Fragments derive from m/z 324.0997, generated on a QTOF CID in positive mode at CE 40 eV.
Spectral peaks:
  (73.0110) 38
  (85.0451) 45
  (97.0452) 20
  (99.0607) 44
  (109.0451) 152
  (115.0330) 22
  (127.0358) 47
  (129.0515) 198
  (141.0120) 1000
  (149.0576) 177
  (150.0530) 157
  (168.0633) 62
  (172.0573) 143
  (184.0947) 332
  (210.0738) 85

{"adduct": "[M+H]+", "formula": "C12H16F3N3O2S", "name": "N-(5-methyl-1,3-thiazol-2-yl)-4-(2,2,2-trifluoro-1-hydroxyethyl)piperidine-1-carboxamide", "smiles": "C(F)(F)(F)C(O)C1CCN(C(=O)Nc2ncc(C)s2)CC1"}
